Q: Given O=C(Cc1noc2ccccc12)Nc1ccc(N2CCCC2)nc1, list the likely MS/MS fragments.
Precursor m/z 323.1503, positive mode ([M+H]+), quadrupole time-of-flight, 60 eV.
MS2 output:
strong (>30%): 119.0250 [C6H3N2O+] 148.0511 [C7H6N3O+] 188.0824 [C10H10N3O+]
medium (5-30%): 121.0410 [C6H5N2O+] 134.0719 [C7H8N3+] 136.0514 [C6H6N3O+] 136.1004 [C8H12N2+] 160.0513 [C8H6N3O+] 190.0983 [C10H12N3O+]
weak (<5%): 162.0667 [C8H8N3O+] 163.1112 204.1141 [C11H14N3O+]
